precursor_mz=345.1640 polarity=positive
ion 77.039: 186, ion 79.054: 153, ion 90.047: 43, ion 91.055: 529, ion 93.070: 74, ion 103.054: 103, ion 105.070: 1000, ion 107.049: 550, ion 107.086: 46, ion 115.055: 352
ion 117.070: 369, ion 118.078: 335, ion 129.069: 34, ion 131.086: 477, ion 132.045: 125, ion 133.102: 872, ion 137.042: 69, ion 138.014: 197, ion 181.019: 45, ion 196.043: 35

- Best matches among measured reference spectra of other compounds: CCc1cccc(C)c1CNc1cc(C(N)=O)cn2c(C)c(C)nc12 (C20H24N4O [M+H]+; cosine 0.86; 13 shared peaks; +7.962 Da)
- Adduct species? [M+H]+
- neutral_monoisotopic_mass: 344.1558
- What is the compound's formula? C19H24N2O2S
- What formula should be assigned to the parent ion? C19H25N2O2S+
- Assigned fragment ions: 133.102 C10H13+; 105.070 C8H9+; 91.055 C7H7+
- Structure, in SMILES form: Cc1cccc(C(C)NC(=O)NCc2ccc(S(C)=O)cc2)c1C
- MS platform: Bruker timsTOF Pro 2
- CE: 60 eV
- CCS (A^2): 185.6
